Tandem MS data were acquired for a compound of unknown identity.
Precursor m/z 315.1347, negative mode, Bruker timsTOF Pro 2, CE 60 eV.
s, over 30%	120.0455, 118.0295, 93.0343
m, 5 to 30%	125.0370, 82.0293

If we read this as [M-H]-, the neutral should be 315.1347 + 1.0073 = 316.1420 Da.
Mass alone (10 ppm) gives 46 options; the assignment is C17H20N2O4, error -1.0 ppm, RDBE 9.
The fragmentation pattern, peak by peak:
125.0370 C5H5N2O2-, loss of C12H14O2
120.0455 C7H6NO-, loss of C10H13NO3
118.0295 C7H4NO-, loss of C10H15NO3
93.0343 C6H5O-, loss of C11H14N2O3
82.0293 C4H4NO-, loss of C13H15NO3
Conclusion: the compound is Cc1onc(CO)c1C(=O)NC1CC(C)(C)Oc2ccccc21, formula C17H20N2O4.
